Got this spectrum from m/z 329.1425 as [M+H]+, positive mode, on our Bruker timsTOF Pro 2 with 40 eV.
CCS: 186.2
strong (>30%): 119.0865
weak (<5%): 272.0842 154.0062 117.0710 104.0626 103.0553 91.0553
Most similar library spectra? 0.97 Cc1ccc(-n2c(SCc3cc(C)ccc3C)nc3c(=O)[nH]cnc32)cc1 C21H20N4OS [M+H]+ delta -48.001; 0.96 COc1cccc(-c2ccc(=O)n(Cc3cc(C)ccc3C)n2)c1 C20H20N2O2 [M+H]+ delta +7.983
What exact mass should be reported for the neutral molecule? 328.1342
Which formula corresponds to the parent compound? C19H21ClN2O
Precursor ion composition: C19H22ClN2O+
Give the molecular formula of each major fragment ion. 154.0062 C7H5ClNO+, 119.0865 C9H11+, 91.0553 C7H7+
Substructure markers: 91.0553 = benzyl/tropylium
Structural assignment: Cc1cccc(C)c1CNc1ccc(C(=O)NC2CC2)c(Cl)c1
Name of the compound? 2-chloro-N-cyclopropyl-4-{[(2,6-dimethylphenyl)methyl]amino}benzamide
